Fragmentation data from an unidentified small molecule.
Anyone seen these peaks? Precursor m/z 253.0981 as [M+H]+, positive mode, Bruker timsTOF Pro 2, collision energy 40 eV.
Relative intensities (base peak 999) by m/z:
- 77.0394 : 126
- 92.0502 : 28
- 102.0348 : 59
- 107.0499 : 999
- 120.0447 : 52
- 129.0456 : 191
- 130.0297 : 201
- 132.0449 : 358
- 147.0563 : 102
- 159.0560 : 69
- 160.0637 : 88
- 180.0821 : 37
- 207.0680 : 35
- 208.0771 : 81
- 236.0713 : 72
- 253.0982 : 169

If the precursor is [M+H]+, then M = 253.0981 - 1.0073 = 252.0908 Da.
We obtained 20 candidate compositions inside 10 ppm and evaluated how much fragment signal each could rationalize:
C12H13FN2O3 -0.8 ppm, 100%
C15H12N2O2 +3.8 ppm, 100%
C8H9FN8O +9.9 ppm, 100%
Tie-break: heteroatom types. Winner C15H12N2O2 (+3.8 ppm, RDBE 11); runner-up C12H13FN2O3 needs more element kinds.
Candidate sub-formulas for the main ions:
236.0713 C15H10NO2+, loss of ammonia (H3N)
160.0637 C9H8N2O+, loss of C6H5O
159.0560 C9H7N2O+, loss of C6H6O
147.0563 C8H7N2O+, loss of C7H6O
130.0297 C8H4NO+, loss of C7H9NO
129.0456 C8H5N2+, loss of C7H8O2
107.0499 C7H7O+, loss of C8H6N2O; hydroxybenzyl
77.0394 C6H5+, loss of C9H8N2O2; phenyl
Which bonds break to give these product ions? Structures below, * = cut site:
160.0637 *Cc1nc2ccccc2c(=O)[nH]1
159.0560 *Cc1nc2ccccc2c(=O)[nH]1
147.0563 *c1nc2ccccc2c(=O)[nH]1
107.0499 *Cc1ccc(O)cc1
Compound: 2-(4-hydroxybenzyl)quinazolin-4(3H)-one. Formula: C15H12N2O2. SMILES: O=c1[nH]c(Cc2ccc(O)cc2)nc2ccccc12.
